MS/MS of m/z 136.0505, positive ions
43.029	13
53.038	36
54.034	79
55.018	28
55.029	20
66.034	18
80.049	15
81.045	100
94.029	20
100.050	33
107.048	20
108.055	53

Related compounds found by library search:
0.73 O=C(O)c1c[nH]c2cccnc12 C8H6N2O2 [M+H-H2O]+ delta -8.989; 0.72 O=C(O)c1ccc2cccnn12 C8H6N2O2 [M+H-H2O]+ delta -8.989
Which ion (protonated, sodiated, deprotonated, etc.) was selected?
[M+H]+
Which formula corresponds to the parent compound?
C6H5N3O
Exercise: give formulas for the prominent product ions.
108.055 C5H6N3+; 107.048 C5H5N3+
Class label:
Organoheterocyclic compounds > Azoles
Substructure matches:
furan
Assigned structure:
c1coc(-c2ncn[nH]2)c1
Name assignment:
3-(furan-2-yl)-1H-1,2,4-triazole
MS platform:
Orbitrap ID-X
CE:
NCE 60%
